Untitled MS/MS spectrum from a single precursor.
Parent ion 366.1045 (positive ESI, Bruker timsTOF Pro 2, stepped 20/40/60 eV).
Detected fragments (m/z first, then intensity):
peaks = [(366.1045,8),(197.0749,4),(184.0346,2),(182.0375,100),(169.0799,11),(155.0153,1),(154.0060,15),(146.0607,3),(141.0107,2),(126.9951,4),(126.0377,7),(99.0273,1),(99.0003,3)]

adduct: [M+H]+
formula: C17H20ClN3O2S
smiles: CCc1cnc(CN(C)C(=O)CN2CCOc3ccc(Cl)cc32)s1
